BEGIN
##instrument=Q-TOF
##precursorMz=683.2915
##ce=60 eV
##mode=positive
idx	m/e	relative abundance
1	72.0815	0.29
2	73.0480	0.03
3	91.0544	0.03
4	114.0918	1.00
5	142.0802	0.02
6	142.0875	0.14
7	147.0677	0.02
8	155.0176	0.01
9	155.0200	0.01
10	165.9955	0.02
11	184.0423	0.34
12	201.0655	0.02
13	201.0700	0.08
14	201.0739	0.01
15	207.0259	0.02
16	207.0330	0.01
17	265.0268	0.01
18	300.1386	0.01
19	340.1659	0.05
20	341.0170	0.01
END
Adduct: [2M+H]+
Neutral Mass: 341.1409
Formula: C15H23N3O4S
Smiles: CNS(=O)(=O)c1cccc(CNC(=O)C(NC(C)=O)C(C)C)c1
